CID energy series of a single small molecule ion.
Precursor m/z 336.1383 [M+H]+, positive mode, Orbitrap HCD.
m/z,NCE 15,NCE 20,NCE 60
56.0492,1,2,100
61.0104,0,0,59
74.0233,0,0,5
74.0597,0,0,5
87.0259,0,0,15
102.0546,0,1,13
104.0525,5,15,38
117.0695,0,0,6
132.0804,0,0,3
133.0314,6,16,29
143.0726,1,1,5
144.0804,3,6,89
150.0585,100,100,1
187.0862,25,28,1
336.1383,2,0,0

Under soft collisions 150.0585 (C5H12NO2S+) leads; under hard collisions 56.0492 (C3H6N+) leads.
1. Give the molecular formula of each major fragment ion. 187.0862 C11H11N2O+, 150.0585 C5H12NO2S+, 144.0804 C10H10N+, 133.0314 C5H9O2S+, 104.0525 C4H10NS+, 102.0546 C4H8NO2+, 87.0259 C4H7S+, 61.0104 C2H5S+
2. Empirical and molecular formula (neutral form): C16H21N3O3S
3. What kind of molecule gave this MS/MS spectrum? Carboxylic acids and derivatives
4. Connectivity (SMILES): CSCCC(NC(=O)NCCc1c[nH]c2ccccc12)C(=O)O
